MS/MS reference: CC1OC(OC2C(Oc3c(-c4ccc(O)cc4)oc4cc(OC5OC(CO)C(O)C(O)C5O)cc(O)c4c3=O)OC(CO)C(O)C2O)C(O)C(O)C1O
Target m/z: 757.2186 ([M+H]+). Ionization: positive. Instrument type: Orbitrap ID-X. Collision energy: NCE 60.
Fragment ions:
71.049	5	C4H7O+
85.028	7	C4H5O2+
121.028	2	C7H5O2+
153.018	3	C7H5O4+
165.018	2
287.056	100	C15H11O6+
